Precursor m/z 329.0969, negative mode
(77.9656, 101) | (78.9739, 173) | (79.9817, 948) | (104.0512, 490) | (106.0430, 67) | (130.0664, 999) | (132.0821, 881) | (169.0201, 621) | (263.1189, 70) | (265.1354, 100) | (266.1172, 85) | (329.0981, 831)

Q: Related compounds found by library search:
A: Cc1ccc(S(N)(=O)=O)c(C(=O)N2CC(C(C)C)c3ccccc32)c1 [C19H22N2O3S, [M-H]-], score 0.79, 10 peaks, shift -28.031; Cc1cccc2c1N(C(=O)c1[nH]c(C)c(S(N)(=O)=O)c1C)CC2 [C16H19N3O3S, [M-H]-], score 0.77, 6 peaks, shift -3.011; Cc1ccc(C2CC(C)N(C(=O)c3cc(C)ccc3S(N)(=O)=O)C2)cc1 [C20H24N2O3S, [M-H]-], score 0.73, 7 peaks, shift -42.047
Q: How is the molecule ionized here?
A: [M-H]-
Q: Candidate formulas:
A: C17H18N2O3S (+1.1 ppm), C10H12F6N6 (+4.3 ppm), C10H21ClFN4O3P (+5.4 ppm), C17H21ClF2S (+6.4 ppm), C10H18F3N4O3P (-8.1 ppm); 74 CHNOPSFCl formulas within 10 ppm
Q: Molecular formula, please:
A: C17H18N2O3S
Q: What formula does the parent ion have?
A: C17H17N2O3S-
Q: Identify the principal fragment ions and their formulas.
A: 169.0201 C7H7NO2S-, 132.0821 C9H10N-, 130.0664 C9H8N-, 104.0512 C7H6N-, 79.9817 H2NO2S-, 78.9739 HNO2S-, 77.9656 NO2S-
Q: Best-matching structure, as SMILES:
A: Cc1ccc(S(N)(=O)=O)c(C(=O)N2CCc3c(C)cccc32)c1
Q: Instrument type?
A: Bruker timsTOF Pro 2
Q: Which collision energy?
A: 40 eV
Q: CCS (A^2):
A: 184.5
